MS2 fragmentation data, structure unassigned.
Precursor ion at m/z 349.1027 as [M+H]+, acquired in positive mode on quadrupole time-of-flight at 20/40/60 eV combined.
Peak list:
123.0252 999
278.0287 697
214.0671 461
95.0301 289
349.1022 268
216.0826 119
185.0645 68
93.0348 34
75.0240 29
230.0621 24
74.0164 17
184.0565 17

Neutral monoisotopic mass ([M+H]+): 349.1027 - 1.0073 = 348.0954 Da
Taking C17H17FN2O3S from the 108 candidates at 10 ppm (+3.0 ppm error, RDBE 10).
Annotated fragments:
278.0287 C13H9FNO3S+, loss of C4H9N
216.0826 C13H11FNO+, loss of C4H7NO2S
214.0671 C13H9FNO+, loss of C4H9NO2S
123.0252 C7H4FO+, loss of C10H14N2O2S
95.0301 C6H4F+, loss of C11H14N2O3S
Answer: C17H17FN2O3S, CC1(NS(=O)(=O)c2ccc(NC(=O)c3ccc(F)cc3)cc2)CC1
